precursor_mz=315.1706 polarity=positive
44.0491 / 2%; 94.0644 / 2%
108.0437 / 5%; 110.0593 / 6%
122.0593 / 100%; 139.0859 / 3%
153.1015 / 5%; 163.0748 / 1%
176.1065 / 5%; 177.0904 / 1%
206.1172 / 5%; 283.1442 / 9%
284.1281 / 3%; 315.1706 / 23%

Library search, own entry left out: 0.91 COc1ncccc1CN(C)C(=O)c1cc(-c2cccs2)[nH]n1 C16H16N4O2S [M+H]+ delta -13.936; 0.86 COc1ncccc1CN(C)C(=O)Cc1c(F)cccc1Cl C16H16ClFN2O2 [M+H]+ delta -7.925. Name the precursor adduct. [M+H]+. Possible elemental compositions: C18H22N2O3 (+0.9 ppm), C13H25F3N2OS (-2.1 ppm), C15H23FN2O4 (-2.7 ppm), C8H23FN8O2S (-4.9 ppm); 19 CHNOPSFCl formulas within 5 ppm. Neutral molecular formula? C18H22N2O3. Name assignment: 3-(3-METHOXYPHENYL)-N-[(2-METHOXYPYRIDIN-3-YL)METHYL]-N-METHYLPROPANAMIDE. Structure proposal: COc1cccc(CCC(=O)N(C)Cc2cccnc2OC)c1. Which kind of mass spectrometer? Orbitrap ID-X. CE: NCE 20%.
